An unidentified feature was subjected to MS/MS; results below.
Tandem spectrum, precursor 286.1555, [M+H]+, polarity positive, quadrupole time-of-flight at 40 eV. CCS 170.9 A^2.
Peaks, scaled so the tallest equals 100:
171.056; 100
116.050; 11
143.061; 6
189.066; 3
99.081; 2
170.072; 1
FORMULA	C16H19N3O2
SMILES	CC1(CNC(=O)c2c[nH]c(-c3ccccc3)n2)CCCO1
NAME	N-[(2-methyloxolan-2-yl)methyl]-2-phenyl-1H-imidazole-4-carboxamide
